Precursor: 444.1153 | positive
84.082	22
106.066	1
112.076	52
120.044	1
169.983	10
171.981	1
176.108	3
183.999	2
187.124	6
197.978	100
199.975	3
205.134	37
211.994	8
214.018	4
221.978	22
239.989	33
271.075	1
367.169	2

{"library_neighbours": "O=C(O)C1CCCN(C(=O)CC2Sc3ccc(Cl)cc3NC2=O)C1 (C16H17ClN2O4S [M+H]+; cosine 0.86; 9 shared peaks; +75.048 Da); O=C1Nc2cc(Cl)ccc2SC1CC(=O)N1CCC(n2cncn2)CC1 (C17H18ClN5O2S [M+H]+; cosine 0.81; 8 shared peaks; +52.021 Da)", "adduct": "[M+H]+", "neutral_mass": "443.1070", "candidate_formulas": "C13H24ClFN7O3PS (+2.0 ppm), C22H22ClN3O3S (+2.2 ppm), C19H23ClF5NOS (-6.5 ppm), C15H27ClN3O6PS (+7.6 ppm), C20H21ClF3N3OS (+7.7 ppm); 280 CHNOPSFCl formulas within 10 ppm", "formula": "C22H22ClN3O3S", "fragments": "239.989 C10H7ClNO2S+, 221.978 C10H5ClNOS+, 211.994 C9H7ClNOS+, 205.134 C12H17N2O+, 197.978 C8H5ClNOS+, 169.983 C7H5ClNS+, 112.076 C6H10NO+, 84.082 C5H10N+", "diagnostic_ions": "84.082 = tetrahydropyridinium (piperidine type)", "groups": "amide; lactam; thioether; benzene ring; piperidine; aryl chloride", "name": "1-[2-(6-chloro-3-oxo-3,4-dihydro-2H-1,4-benzothiazin-2-yl)acetyl]-N-phenylpiperidine-3-carboxamide", "smiles": "O=C(Nc1ccccc1)C1CCCN(C(=O)CC2Sc3ccc(Cl)cc3NC2=O)C1", "instrument": "Bruker timsTOF Pro 2", "collision_energy": "40 eV", "ccs": "198.6"}
